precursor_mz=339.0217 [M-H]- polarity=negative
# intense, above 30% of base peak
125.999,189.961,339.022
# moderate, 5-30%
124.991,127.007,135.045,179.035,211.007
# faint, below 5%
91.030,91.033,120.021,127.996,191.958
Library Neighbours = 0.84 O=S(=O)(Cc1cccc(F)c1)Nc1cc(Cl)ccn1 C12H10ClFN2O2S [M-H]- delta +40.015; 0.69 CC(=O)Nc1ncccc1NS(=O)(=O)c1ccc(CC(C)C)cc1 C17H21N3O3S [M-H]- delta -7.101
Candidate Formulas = C14H13ClN2O4S (+1.5 ppm), C13H15Cl2FO5 (+2.7 ppm), C12H4N8O5 (-4.4 ppm), C20H5F5 (-6.4 ppm), C9H11ClF2N6O2S (-9.1 ppm); 135 CHNOPSFCl formulas within 10 ppm
Formula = C14H13ClN2O4S
Fragments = 189.961 C5H3ClN2O2S-, 135.045 C8H7O2-, 127.007 C5H4ClN2-, 124.991 C5H2ClN2-, 91.030 C5H3N2-
Rdbe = 9
Name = methyl 4-{[(3-chloropyridin-2-yl)sulfamoyl]methyl}benzoate
Smiles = COC(=O)c1ccc(CS(=O)(=O)Nc2ncccc2Cl)cc1
Instrument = Bruker timsTOF Pro 2
Collision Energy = stepped 20/40/60 eV
Ccs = 178.1
